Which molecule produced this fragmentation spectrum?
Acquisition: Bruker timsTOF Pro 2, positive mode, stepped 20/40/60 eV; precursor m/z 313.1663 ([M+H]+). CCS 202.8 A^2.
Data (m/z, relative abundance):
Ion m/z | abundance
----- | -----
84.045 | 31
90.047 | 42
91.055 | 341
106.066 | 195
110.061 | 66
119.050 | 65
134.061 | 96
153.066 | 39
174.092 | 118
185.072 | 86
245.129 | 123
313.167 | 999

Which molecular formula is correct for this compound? C17H20N4O2. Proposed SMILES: CC1NC(=O)CCC1NC(=O)c1ccc(Cn2ccnc2)cc1.
